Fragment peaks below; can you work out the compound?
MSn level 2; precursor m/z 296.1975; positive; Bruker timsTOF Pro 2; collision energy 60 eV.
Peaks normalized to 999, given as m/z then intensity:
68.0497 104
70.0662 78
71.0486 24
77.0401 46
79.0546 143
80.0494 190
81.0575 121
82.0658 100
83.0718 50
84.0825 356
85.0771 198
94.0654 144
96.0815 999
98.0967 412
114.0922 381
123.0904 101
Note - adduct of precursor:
[M+H]+
Determine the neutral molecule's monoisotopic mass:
295.1896
Top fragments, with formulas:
114.0922 C6H12NO+; 98.0967 C6H12N+; 96.0815 C6H10N+
The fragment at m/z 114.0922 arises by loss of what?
C9H14N2O2
So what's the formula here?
C15H25N3O3
Degrees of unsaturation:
5
Groups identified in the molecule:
amide; lactam; tertiary amine; piperidine; piperazine
Tentative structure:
O=C1CN(C(=O)CN2CCCC(OCC3CC3)C2)CCN1
